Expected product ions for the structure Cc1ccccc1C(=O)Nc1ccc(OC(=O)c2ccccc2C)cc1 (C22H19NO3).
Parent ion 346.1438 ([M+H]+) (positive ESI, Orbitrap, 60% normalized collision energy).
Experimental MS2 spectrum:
Big peaks [30-100%] | 91.0538 119.0487
Mid-size peaks [5-30%] | 109.0644
